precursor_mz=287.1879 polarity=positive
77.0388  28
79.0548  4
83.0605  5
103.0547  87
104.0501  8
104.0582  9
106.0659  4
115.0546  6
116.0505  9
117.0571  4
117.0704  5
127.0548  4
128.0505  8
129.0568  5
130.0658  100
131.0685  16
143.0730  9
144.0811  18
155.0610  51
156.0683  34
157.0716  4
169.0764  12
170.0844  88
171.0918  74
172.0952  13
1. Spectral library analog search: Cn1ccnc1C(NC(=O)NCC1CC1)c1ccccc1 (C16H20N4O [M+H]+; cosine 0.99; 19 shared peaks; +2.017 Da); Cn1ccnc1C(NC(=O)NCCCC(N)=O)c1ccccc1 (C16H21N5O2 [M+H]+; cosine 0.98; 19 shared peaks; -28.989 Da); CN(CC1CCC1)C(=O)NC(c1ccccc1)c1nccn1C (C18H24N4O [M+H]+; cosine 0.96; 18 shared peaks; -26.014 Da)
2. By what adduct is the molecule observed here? [M+H]+
3. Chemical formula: C16H22N4O
4. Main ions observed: 171.0918 C11H11N2+; 170.0844 C11H10N2+; 155.0610 C10H7N2+
5. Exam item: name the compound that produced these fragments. 1-[(1-methyl-1H-imidazol-2-yl)(phenyl)methyl]-3-(2-methylpropyl)urea
6. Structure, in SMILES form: CC(C)CNC(=O)NC(c1ccccc1)c1nccn1C
7. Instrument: Bruker timsTOF Pro 2
8. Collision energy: 60 eV
9. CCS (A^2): 170.3
